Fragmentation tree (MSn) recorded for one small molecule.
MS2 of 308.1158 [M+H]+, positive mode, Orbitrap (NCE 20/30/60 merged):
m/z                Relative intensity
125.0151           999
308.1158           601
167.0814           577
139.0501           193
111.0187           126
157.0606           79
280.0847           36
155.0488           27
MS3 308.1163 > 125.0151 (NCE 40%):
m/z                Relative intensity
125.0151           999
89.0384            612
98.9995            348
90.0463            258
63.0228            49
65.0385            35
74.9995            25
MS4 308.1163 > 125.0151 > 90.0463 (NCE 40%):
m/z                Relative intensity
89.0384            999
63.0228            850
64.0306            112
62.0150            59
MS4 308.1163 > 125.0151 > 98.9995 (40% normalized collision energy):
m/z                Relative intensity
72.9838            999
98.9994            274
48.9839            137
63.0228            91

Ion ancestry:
C15H19ClN3O2+ -(C8H13N3O2)-> C7H6Cl+ -(Cl)-> C7H6+
C15H19ClN3O2+ -(C8H13N3O2)-> C7H6Cl+ -(C2H2)-> C5H4Cl+
{"formula": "C15H18ClN3O2", "smiles": "CCOc1nn(CC)cc1C(=O)NCc1ccc(Cl)cc1"}
